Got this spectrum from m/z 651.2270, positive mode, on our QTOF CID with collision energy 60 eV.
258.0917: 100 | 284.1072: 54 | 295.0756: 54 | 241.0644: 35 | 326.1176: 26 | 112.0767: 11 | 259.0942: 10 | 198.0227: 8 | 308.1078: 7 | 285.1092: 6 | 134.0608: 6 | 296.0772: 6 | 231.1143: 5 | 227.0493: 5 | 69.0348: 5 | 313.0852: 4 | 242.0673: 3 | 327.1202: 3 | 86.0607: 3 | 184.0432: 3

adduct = [2M+H]+
formula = C14H19N3O4S
fragments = 241.0644 C10H13N2O3S+, 198.0227 C8H8NO3S+, 134.0608 C8H8NO+, 112.0767 C6H10NO+, 69.0348 C4H5O+
name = N-methyl-4-[(7-methyl-5-oxo-1,4-diazepan-1-yl)sulfonyl]benzamide
smiles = O=C1CC(C)N(S(=O)(=O)c2ccc(C(=O)NC)cc2)CCN1
